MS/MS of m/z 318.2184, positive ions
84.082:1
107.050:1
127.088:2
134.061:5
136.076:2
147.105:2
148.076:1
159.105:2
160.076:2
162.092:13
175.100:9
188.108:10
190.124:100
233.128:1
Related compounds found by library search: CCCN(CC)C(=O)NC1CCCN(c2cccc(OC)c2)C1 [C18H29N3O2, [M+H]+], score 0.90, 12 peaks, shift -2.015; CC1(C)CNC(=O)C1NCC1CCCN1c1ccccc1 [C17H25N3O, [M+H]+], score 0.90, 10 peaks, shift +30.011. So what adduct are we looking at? [M+H]+. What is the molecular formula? C18H27N3O2. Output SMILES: C=CC(C)(C)NC(=O)NC1CCCN(c2cccc(OC)c2)C1. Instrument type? Bruker timsTOF Pro 2. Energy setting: 40 eV. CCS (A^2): 186.7.
